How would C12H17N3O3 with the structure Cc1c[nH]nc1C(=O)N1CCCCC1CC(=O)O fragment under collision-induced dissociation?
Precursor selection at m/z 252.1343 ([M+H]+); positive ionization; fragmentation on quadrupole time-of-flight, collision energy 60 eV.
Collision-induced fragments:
peak_mz=81.046; h=6 | peak_mz=84.082; h=32 | peak_mz=109.041; h=100
